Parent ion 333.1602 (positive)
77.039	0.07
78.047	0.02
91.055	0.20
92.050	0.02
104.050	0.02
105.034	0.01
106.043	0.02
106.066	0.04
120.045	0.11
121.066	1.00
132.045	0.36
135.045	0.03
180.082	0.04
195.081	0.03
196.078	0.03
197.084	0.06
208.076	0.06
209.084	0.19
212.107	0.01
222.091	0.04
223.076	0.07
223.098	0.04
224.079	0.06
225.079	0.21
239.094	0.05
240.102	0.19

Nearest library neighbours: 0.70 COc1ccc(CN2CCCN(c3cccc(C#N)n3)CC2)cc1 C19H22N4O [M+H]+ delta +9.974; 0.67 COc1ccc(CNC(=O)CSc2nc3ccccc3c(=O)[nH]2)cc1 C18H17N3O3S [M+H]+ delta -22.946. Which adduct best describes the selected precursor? [M+H]+. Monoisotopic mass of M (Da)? 332.1525. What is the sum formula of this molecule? C21H20N2O2. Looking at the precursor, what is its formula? C21H21N2O2+. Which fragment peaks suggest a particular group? 91.055 = benzyl/tropylium, 77.039 = phenyl. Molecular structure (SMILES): COc1cccc(CNc2ccccc2C(=O)Nc2ccccc2)c1. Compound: 2-{[(3-methoxyphenyl)methyl]amino}-N-phenylbenzamide. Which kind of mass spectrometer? Bruker timsTOF Pro 2. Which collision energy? 40 eV. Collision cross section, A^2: 180.6.
